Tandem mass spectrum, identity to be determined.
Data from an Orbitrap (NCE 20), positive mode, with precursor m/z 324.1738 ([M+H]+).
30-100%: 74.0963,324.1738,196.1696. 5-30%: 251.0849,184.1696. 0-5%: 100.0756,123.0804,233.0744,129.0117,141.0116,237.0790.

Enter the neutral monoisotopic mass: 323.1667. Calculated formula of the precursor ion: C16H26N3O2S+. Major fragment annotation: 251.0849 C12H15N2O2S+, 196.1696 C12H22NO+, 184.1696 C11H22NO+, 123.0804 C8H11O+, 100.0756 C5H10NO+, 74.0963 C4H12N+. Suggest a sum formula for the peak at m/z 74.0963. C4H12N+. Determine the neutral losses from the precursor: C4H11N (diethylamine) to 251.0849. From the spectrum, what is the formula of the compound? C16H25N3O2S. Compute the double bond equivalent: 6. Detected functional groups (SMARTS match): amide; piperidine. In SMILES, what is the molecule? CCN(CC)C(=O)CCC1CCN(C(=O)c2ccsn2)CC1.
